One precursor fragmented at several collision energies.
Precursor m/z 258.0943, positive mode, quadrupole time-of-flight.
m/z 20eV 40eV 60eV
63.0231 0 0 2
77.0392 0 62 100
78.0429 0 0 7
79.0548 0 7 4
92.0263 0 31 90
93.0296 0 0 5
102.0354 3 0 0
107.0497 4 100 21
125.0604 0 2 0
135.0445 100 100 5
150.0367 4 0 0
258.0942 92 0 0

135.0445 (C8H7O2+) rules the low-energy spectrum, and 77.0392 (C3H6FO+) rules the high-energy one.
1. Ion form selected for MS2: [M+H]+
2. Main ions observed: 135.0445 C8H7O2+; 107.0497 C7H7O+; 77.0392 C3H6FO+
3. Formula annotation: C12H13F2NO3
4. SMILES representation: COc1cccc(C(=O)N2CC(OC(F)F)C2)c1
